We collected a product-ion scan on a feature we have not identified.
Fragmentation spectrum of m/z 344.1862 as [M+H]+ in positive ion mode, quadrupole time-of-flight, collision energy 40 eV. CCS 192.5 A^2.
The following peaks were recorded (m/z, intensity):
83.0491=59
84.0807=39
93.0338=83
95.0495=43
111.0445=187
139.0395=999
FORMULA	C20H25NO4
SMILES	c1(CN2CCC(Oc3cc(C)ccc3C)CC2)cc(C)c(C(=O)O)o1
